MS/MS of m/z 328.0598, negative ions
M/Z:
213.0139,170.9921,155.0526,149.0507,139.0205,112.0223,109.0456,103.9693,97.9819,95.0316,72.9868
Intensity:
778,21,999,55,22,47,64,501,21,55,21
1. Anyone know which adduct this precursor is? [M-H]-
2. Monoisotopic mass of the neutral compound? 329.0668
3. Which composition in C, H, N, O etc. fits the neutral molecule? C13H16FN3O2S2
4. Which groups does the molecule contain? sulfonamide; benzene ring; aryl fluoride
5. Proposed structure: CC(C)(C)c1nnc(NS(=O)(=O)Cc2cccc(F)c2)s1
6. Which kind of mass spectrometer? Bruker timsTOF Pro 2
7. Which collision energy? 40 eV
8. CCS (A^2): 172.7
